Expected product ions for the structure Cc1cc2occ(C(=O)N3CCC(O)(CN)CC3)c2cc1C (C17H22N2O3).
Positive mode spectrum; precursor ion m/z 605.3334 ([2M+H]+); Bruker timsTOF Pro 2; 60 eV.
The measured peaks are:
-----
96.080:8
173.060:100
268.135:3
285.160:7
-----
CCS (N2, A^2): 247.8
